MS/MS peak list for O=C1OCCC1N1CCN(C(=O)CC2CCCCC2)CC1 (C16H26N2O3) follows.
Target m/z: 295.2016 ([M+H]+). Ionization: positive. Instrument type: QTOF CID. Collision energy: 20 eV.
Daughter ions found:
171.1136,"100" <C8H15N2O2+>
295.2019,"18" <C16H27N2O3+>
97.1014,"7" <C7H13+>
125.0966,"6" <C8H13O+>
